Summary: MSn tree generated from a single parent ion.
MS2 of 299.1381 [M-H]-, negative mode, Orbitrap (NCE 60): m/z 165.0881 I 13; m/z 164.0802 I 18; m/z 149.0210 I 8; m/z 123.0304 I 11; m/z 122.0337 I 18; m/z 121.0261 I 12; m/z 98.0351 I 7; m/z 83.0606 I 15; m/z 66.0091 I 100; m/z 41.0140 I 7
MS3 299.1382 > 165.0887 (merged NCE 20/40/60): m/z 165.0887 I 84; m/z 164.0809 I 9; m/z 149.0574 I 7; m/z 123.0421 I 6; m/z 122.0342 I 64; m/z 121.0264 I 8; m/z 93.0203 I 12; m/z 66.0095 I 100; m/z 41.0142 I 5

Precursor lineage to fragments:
C12H20ClN6O- -(C6H11ClO)-> C6H9N6-
formula	C12H21ClN6O
smiles	CCCCN(NC(C)=O)c1nc(Cl)nc(NC(C)C)n1
